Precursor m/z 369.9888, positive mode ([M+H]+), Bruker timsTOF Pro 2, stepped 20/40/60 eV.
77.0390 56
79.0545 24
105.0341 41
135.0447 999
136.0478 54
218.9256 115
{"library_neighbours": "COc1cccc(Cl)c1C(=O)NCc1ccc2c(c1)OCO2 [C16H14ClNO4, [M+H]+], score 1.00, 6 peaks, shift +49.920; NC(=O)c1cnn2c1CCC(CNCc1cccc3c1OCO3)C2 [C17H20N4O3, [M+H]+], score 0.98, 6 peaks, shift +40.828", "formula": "C15H10BrF2NO3", "precursor_ion": "C15H11BrF2NO3+", "fragments": "218.9256 C7H2BrF2O+, 77.0390 C6H5+", "rdbe": "10", "smiles": "O=C(NCc1ccc2c(c1)OCO2)c1c(F)cc(Br)cc1F"}
